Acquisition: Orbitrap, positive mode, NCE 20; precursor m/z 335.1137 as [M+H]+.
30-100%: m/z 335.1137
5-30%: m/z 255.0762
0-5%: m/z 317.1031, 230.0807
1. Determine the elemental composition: C18H14N4O3
2. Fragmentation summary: 255.0762 C14H11N2O3+
3. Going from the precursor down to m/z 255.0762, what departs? C4H4N2
4. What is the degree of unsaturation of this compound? 14
5. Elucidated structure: O=C(Nc1cccc(-c2ccc3c(c2)OCCO3)n1)c1cnccn1
